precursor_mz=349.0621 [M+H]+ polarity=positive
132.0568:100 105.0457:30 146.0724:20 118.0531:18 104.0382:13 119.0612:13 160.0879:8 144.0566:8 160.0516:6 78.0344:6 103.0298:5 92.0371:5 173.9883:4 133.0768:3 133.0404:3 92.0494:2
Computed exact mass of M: 348.0545. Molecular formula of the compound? C16H14Cl2N4O. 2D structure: CCN(CC(=O)Nc1c(Cl)cccc1Cl)c1ccc(C#N)nc1. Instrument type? Bruker timsTOF Pro 2. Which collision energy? 60 eV. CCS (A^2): 181.1.
